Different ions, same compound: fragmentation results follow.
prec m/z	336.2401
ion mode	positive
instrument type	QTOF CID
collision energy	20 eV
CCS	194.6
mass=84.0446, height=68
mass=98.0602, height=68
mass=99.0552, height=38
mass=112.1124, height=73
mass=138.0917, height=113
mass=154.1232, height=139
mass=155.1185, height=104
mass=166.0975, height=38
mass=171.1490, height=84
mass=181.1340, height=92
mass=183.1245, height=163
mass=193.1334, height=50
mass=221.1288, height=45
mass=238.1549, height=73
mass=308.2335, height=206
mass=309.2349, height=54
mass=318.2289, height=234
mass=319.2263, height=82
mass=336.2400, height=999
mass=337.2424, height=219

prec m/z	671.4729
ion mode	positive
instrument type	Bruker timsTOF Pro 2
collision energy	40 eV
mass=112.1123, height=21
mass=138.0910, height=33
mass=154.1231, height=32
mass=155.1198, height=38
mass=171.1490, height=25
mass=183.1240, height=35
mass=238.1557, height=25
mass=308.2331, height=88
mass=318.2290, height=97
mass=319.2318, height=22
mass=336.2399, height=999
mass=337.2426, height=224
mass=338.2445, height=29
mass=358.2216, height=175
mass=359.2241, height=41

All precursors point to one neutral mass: 335.2328 from 336.2401 as [M+H]+; 335.2328 from 671.4729 as [2M+H]+.
FORMULA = C17H29N5O2
FRAGMENTS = from the [2M+H]+ precursor, 336.2399 C17H30N5O2+; 318.2290 C17H28N5O+; 183.1240 C8H15N4O+; 155.1198 C8H15N2O+; 138.0910 C8H12NO+
SMILES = CC(C)CCn1cc(C(=O)NC2CCC(=O)NC2C(C)(C)C)nn1
